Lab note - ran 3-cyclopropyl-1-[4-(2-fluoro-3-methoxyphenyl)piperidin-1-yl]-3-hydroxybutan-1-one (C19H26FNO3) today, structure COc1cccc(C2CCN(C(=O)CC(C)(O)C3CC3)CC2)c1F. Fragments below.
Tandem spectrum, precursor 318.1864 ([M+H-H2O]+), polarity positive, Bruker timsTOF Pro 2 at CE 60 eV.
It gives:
77.0391  102
83.0296  95
91.0547  135
96.0375  156
103.0547  122
105.0338  94
109.0450  569
115.0546  199
121.0452  125
133.0448  104
135.0608  186
139.0557  999
146.0531  222
147.0607  413
149.0402  231
163.0555  366
Collision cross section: 184.0
